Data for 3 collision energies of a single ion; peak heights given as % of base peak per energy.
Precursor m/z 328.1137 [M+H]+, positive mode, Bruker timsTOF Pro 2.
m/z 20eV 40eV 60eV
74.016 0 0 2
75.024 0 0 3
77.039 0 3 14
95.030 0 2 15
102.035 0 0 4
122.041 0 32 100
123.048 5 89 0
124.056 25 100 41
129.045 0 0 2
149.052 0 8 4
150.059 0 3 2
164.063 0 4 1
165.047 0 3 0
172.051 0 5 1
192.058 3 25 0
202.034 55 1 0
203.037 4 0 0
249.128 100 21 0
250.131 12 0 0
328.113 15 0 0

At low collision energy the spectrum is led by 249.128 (C13H16FN3O+); at high energy, 122.041 (C7H5FN+) takes over.
Which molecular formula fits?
C14H18FN3O3S
Structure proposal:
CC(C)(C)c1nc(CN(c2ccccc2F)S(C)(=O)=O)no1
